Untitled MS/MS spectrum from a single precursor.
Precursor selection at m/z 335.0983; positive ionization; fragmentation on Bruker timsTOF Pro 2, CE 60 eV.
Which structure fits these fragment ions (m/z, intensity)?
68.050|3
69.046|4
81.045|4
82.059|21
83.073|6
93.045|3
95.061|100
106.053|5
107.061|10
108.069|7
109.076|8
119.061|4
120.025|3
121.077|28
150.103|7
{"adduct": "[M+H]+", "precursor_ion": "C15H16FN4O2S+", "formula": "C15H15FN4O2S", "smiles": "N#Cc1c(F)cccc1S(=O)(=O)N1CCCC(c2ncc[nH]2)C1"}
